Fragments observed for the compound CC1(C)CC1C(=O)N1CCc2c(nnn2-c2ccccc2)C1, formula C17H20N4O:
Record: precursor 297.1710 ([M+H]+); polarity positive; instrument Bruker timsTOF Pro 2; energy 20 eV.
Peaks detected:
Peak m/z     Abundance
297.171      999
173.108      410
97.065       384
156.081      272
171.056      157
144.081      79
199.095      54
118.065      30
130.066      22
114.092      21
Collision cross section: 173.3
